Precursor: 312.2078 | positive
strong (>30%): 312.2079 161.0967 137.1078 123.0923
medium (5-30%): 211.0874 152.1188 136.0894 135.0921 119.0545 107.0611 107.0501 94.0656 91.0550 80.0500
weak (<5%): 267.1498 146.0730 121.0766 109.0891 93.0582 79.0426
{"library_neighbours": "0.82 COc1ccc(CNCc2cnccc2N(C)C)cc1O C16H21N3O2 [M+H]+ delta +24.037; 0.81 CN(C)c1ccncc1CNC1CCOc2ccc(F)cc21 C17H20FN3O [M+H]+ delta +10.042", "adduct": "[M+H]+", "neutral_mass": "311.1998", "candidate_formulas": "C19H25N3O (+2.4 ppm), C18H30ClNO (-3.4 ppm), C9H23F2N9O (+3.7 ppm), C15H31ClFNO2 (-7.1 ppm); 15 CHNOPSFCl formulas within 10 ppm", "formula": "C19H25N3O", "fragments": "161.0967 C11H13O+; 137.1078 C8H13N2+; 135.0921 C8H11N2+; 123.0923 C7H11N2+; 107.0611 C6H7N2+", "diagnostic_ions": "91.0550 = benzyl/tropylium", "smiles": "CN(C)c1ccncc1CNC1CC(C)(C)Oc2ccccc21", "name": "3-{[(2,2-dimethyl-3,4-dihydro-2H-1-benzopyran-4-yl)amino]methyl}-N,N-dimethylpyridin-4-amine", "instrument": "Bruker timsTOF Pro 2", "collision_energy": "stepped 20/40/60 eV", "ccs": "171.6"}
